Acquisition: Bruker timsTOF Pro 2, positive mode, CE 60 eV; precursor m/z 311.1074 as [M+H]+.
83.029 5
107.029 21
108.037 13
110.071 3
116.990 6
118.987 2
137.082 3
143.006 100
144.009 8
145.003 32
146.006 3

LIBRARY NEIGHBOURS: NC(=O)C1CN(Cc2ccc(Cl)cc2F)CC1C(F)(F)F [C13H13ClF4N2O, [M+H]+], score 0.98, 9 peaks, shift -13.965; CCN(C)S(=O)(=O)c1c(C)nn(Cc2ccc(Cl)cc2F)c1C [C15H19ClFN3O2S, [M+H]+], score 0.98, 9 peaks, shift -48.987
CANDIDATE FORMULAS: C14H16ClFN4O (+1.5 ppm), C14H24ClFS2 (+3.0 ppm), C13H21Cl2FN2O (-4.4 ppm), C10H20FN4O2PS (-8.8 ppm); 54 CHNOPSFCl formulas within 10 ppm
FORMULA: C14H16ClFN4O
PRECURSOR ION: C14H17ClFN4O+
FRAGMENTS: 143.006 C7H5ClF+; 108.037 C7H5F+; 107.029 C7H4F+
SMILES: Cc1n[nH]c(C2CN(Cc3cc(F)ccc3Cl)CCO2)n1
